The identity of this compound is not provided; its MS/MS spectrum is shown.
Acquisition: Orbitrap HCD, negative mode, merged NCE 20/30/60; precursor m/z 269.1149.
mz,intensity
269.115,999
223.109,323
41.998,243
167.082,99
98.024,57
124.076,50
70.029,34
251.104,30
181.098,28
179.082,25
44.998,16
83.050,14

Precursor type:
[M-H]-
Calc. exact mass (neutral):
270.1216
Formula, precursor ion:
C12H17N2O5-
What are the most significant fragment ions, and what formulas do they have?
223.109 C11H15N2O3-; 167.082 C8H11N2O2-; 124.076 C7H10NO-; 98.024 C4H4NO2-; 41.998 CNO-
Write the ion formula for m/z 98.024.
C4H4NO2-
In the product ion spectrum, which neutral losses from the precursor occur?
CH2O2 (formic acid (or H2O + CO)) to 223.109
Structurally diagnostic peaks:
41.998 = cyanate
Give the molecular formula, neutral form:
C12H18N2O5
Ring/double-bond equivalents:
5
Functional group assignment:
carboxylic acid; amide; alcohol
Annotation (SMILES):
Cc1noc(C(C)C)c1C(=O)NCC(C)(O)C(=O)O
